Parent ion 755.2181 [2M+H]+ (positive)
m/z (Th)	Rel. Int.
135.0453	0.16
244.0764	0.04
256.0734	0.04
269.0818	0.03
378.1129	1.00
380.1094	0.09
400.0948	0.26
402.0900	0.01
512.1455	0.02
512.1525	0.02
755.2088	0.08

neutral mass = 377.1045
formula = C17H19N3O5S
precursor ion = C34H39N6O10S2+
smiles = CNS(=O)(=O)c1cccc(CNC(=O)NCc2ccc3c(c2)OCO3)c1
instrument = Bruker timsTOF Pro 2
collision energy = 20 eV
ccs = 251.6
